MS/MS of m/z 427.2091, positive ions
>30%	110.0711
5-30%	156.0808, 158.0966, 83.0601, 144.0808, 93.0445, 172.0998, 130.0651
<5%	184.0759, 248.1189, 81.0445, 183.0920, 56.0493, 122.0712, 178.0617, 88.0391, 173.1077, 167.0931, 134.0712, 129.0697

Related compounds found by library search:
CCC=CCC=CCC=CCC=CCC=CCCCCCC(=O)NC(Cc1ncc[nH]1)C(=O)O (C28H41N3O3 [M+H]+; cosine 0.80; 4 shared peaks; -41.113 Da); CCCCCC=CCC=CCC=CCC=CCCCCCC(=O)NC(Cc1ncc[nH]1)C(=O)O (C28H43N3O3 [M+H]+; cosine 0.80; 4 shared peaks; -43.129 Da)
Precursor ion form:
[M+H]+
Top-ranked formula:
C21H26N6O4
Q: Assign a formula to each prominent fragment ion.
172.0998 C11H12N2+; 158.0966 C11H12N+; 156.0808 C11H10N+; 144.0808 C10H10N+; 130.0651 C9H8N+; 110.0711 C5H8N3+; 93.0445 C5H5N2+; 83.0601 C4H7N2+
Which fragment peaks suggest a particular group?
130.0651 = indolylmethyl (quinolinium), 110.0711 = histidine immonium
Propose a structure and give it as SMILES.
Cc1[nH]c2ccccc2c1CC(NC(=O)C(N)Cc1cnc[nH]1)C(=O)NC(C)C(=O)O
Annotated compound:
His-[D-2-ME-Trp]-Ala
Instrument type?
Orbitrap ID-X
Which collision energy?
NCE 60
